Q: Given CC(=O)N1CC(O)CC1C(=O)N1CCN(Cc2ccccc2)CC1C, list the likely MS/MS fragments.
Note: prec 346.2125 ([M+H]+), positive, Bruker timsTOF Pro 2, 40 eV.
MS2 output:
BEGIN PEAKS
68.0498 = 70 (C4H6N+)
86.0602 = 1000 (C4H8NO+)
91.0543 = 62 (C7H7+)
128.0712 = 427 (C6H10NO2+)
156.0660 = 32 (C7H10NO3+)
191.1549 = 81 (C12H19N2+)
END PEAKS
CCS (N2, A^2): 181.8
